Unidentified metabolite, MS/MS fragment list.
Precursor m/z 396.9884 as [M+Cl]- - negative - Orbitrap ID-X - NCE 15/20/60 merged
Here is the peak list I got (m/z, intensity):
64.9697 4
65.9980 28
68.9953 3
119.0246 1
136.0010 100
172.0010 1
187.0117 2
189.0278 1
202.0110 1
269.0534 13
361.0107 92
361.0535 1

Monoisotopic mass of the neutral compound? 362.0184. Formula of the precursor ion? C13H9ClF3N2O5S-. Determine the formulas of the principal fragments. 361.0107 C13H8F3N2O5S-; 136.0010 C4HF3NO-; 65.9980 C3NO-; 64.9697 HO2S-. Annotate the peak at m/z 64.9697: HO2S-. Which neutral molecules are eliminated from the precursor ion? ClH (hydrogen chloride) to 361.0107. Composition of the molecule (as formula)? C13H9F3N2O5S. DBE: 9. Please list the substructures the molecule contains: sulfonamide; furan; trifluoromethyl. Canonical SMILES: c1(-c2cc(C(F)(F)F)on2)ccc(S(=O)(=O)NCc2ccco2)o1. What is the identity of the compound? N-[(FURAN-2-YL)METHYL]-5-[5-(TRIFLUOROMETHYL)-1,2-OXAZOL-3-YL]FURAN-2-SULFONAMIDE.
